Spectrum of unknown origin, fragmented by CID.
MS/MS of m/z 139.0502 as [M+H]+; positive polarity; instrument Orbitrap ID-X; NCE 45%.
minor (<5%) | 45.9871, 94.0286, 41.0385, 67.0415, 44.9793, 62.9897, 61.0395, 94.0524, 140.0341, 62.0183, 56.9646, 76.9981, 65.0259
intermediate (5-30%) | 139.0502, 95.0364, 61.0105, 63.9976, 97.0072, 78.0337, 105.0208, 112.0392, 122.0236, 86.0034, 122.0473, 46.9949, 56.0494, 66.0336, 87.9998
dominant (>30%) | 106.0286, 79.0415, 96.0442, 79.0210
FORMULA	C6H6N2O2
SMILES	O=C(N)c1ccc[n+]([O-])c1
NAME	Nicotinamide N-oxide
